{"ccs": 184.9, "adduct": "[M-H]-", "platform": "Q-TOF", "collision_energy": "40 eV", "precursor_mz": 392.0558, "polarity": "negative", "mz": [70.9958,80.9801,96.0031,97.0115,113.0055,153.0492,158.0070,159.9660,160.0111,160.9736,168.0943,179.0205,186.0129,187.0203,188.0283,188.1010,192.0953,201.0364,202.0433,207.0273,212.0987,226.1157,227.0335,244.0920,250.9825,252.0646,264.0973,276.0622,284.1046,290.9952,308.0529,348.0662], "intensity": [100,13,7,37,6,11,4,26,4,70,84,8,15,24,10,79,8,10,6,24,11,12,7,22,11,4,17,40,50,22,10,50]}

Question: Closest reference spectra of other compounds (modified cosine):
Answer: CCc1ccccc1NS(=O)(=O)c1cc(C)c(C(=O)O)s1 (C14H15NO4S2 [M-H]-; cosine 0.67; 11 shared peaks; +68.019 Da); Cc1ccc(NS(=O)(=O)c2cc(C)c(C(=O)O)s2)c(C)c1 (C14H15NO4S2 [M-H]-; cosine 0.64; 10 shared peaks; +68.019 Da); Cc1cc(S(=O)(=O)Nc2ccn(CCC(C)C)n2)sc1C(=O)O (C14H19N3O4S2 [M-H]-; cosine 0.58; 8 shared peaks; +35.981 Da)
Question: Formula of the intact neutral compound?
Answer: C14H17F2N3O4S2
Question: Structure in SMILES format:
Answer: Cc1cc(S(=O)(=O)Nc2cn(CC(C)C)nc2C(F)F)sc1C(=O)O
